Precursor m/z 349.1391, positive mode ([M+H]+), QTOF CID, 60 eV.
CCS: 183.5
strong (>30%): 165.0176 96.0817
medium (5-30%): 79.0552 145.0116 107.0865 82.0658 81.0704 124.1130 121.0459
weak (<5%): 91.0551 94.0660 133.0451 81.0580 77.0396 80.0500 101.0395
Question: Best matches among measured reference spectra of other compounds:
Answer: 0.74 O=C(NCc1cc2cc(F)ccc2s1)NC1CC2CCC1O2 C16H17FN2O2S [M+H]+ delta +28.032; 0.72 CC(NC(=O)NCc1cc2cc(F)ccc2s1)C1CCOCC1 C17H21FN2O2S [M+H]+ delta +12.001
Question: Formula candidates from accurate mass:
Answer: C18H21FN2O2S (+3.0 ppm), C11H24ClF2N4O2P (+7.1 ppm), C12H26ClFN2O4S (+9.3 ppm); 85 CHNOPSFCl formulas within 10 ppm
Question: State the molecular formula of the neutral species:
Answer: C18H21FN2O2S
Question: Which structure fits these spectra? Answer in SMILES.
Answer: CC1C(O)CC2CCC1N2C(=O)NCc1cc2cc(F)ccc2s1
Question: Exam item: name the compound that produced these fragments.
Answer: N-[(5-fluoro-1-benzothiophen-2-yl)methyl]-3-hydroxy-2-methyl-8-azabicyclo[3.2.1]octane-8-carboxamide
